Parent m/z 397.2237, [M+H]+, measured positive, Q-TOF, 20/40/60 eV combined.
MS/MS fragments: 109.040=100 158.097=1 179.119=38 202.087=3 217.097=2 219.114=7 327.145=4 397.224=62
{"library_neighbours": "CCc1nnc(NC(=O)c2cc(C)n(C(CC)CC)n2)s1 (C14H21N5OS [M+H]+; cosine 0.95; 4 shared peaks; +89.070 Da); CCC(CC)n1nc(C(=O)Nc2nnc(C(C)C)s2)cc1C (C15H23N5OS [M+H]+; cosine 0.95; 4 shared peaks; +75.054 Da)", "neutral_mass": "396.2161", "formula": "C22H28N4O3", "rdbe": "11", "smiles": "C(C)C(CC)n1nc(C(=O)N2CCc3c(cccc3N3CCOC3=O)C2)cc1C"}
